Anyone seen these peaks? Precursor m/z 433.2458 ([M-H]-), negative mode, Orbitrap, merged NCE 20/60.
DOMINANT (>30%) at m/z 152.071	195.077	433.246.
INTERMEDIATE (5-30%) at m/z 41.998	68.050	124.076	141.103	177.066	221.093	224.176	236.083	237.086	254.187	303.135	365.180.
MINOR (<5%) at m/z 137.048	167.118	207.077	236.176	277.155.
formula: C22H34N4O5
diagnostic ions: 41.998 = cyanate
groups: ester; amide; methoxy; tertiary amine; piperidine; morpholine
smiles: O=C(OC)c1c(C)[nH]c(C(=O)N2CCC(CC(=O)NCCN3CCOCC3)CC2)c1C
